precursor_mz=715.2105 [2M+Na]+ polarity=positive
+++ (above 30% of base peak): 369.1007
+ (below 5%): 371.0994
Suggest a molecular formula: C16H18N4O3S. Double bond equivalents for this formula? 10. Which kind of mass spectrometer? Bruker timsTOF Pro 2. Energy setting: 20/40/60 eV combined. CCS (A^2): 255.3.
